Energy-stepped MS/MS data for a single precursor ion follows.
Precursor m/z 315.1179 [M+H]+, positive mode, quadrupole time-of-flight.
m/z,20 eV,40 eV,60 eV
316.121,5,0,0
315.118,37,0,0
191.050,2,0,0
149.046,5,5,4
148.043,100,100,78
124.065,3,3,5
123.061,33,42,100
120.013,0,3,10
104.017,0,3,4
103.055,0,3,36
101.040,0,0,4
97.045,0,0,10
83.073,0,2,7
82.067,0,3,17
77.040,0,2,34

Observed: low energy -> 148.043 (C5H10NO2S+) base peak; high energy -> 123.061 (C8H8F+) base peak.
Main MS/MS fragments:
148.043 C5H10NO2S+; 123.061 C8H8F+; 120.013 C3H6NO2S+; 97.045 C6H6F+; 82.067 C5H8N+
What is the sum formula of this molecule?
C14H19FN2O3S
Identify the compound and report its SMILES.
C(=O)(CN1CCS(=O)(=O)CC1)NCc1ccc(C)c(F)c1
